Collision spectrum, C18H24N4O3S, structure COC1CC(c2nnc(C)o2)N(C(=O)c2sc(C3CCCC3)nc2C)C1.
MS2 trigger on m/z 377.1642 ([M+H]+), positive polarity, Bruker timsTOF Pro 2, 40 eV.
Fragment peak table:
moderate (5-30%): [237.0702]
intense (above 30% of base peak): [166.0690; 194.0642]
